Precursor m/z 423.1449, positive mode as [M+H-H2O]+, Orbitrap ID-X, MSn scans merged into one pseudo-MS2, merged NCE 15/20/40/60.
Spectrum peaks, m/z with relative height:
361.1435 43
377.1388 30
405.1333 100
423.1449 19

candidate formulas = C12H27F3N6O4S2 (-1.2 ppm), C20H35Cl2O2PS (+2.1 ppm), C24H24O8 (+2.4 ppm); 125 CHNOPSFCl formulas within 5 ppm
formula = C24H24O8
fragments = 405.1333 C24H21O6+, 377.1388 C23H21O5+, 361.1435 C23H21O4+
rdbe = 13
class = Phenylpropanoids and polyketides / Depsides and depsidones
np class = Polyketides; Aromatic polyketides; Depsidones
name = Auranticin A
smiles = CC=C(C)c1cc(OC)c(C)c2c1Oc1c(CO)c(O)cc(C(C)=CC(=O)O)c1C(=O)O2
reported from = Pycnidiophora aurantiaca
